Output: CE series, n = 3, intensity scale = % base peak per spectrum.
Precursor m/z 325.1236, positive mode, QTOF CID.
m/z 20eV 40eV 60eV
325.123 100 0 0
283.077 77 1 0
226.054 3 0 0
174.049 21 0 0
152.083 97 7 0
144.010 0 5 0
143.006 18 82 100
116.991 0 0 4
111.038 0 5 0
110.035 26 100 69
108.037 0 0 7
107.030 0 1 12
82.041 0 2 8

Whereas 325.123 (C15H19ClFN4O+) is the most intense fragment under gentle conditions, 143.006 (C7H5ClF+) prevails under harsh ones.
Question: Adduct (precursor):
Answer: [M+H]+
Question: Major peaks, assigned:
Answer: 283.077 C12H13ClFN4O+; 174.049 C8H10ClFN+; 152.083 C7H10N3O+; 143.006 C7H5ClF+; 110.035 C4H4N3O+; 107.030 C7H4F+
Question: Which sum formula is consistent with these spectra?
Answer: C15H18ClFN4O
Question: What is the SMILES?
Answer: CC(C)n1cc(NC(=O)N(C)Cc2ccc(Cl)c(F)c2)cn1
